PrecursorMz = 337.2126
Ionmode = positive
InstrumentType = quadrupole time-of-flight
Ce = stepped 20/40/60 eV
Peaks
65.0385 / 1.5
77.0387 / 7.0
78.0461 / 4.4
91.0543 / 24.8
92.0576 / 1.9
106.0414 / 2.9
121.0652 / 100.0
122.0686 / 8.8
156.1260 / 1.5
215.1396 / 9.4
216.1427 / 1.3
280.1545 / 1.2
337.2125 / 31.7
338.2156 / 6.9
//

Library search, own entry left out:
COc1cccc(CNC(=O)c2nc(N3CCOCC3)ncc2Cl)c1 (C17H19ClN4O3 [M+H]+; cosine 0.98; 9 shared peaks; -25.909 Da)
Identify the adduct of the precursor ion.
[M+H]+
So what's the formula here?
C18H28N2O4
For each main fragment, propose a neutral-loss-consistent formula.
215.1396 C10H19N2O3+; 121.0652 C8H9O+; 91.0543 C7H7+; 78.0461 C6H6+; 77.0387 C6H5+
Elucidated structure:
C(CO)N1C(C)CN(C(=O)COCc2cccc(OC)c2)CC1C
